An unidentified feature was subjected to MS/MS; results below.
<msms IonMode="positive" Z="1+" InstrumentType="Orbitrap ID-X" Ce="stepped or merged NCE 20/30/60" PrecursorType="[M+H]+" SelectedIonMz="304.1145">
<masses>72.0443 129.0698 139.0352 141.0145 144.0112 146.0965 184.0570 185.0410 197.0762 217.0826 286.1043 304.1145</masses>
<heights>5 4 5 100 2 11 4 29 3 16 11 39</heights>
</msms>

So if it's [M+H]+, the molecule itself is 304.1145 - 1.0073 = 303.1072 Da.
Mass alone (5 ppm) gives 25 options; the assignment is C17H15F2NO2, error +0.5 ppm, RDBE 10.
Assign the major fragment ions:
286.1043 C17H14F2NO+, loss of water (H2O)
185.0410 C9H7F2O2+, loss of C8H9N
184.0570 C9H8F2NO+, loss of C8H8O
146.0965 C10H12N+, loss of C7H4F2O2
141.0145 C7H3F2O+, loss of C10H13NO
129.0698 C10H9+, loss of C7H7F2NO2
72.0443 C3H6NO+, loss of C14H10F2O
Rough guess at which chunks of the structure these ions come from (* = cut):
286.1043 *CCN(CC(*)c1ccccc1)C(=O)c1c(F)cccc1F
141.0145 *C(=O)c1c(F)cccc1F
The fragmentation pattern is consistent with O=C(c1c(F)cccc1F)N1CCOC(c2ccccc2)C1, formula C17H15F2NO2.
